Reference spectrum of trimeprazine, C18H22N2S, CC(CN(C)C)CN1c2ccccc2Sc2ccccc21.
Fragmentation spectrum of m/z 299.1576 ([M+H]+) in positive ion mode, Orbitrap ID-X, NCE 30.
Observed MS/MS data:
Product m/z    rel. int.      ion
============================================
100.1120       999            C6H14N+
58.0651        707            C3H8N+
212.0532       120            C13H10NS+
299.1580       111            C18H23N2S+
254.0999       29             C16H16NS+
